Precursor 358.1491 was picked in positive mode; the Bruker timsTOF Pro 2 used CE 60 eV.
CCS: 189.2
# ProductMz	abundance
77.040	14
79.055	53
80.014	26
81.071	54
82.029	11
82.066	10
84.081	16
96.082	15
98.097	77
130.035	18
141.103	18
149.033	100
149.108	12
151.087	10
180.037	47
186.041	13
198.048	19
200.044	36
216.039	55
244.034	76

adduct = [M+H]+
formula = C15H18F3N5O2
precursor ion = C15H19F3N5O2+
fragments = 244.034 C9H5F3N3O2+, 216.039 C8H5F3N3O+, 149.033 C5H4F3N2+, 98.097 C6H12N+, 81.071 C6H9+
diagnostic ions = 84.081 = tetrahydropyridinium (piperidine type)
smiles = NCC1CCCCN1C(=O)c1cc(Cn2ccc(C(F)(F)F)n2)on1
